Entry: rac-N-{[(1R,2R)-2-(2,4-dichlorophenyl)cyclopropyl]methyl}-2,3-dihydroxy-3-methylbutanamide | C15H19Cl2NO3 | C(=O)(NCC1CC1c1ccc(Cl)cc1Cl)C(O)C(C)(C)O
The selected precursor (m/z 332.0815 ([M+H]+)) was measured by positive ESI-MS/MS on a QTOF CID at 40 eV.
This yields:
127.0548	10	C10H7+
128.0629	15	C10H8+
129.0706	57	C10H9+
158.9769	29	C7H5Cl2+
163.0316	31	C10H8Cl+
164.0396	100	C10H9Cl+
199.0085	35	C10H9Cl2+
CCS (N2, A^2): 176.8
